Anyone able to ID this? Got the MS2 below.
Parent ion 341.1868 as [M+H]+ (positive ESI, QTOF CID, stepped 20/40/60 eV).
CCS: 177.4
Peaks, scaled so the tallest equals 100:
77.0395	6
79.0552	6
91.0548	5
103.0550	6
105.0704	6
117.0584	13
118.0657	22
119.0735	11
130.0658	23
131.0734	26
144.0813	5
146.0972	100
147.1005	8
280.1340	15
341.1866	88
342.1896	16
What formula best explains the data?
C20H24N2O3
Can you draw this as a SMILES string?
O=C(Cc1ccc(OCCN2CCc3ccccc32)cc1)NCCO
Identify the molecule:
2-{4-[2-(2,3-dihydro-1H-indol-1-yl)ethoxy]phenyl}-N-(2-hydroxyethyl)acetamide
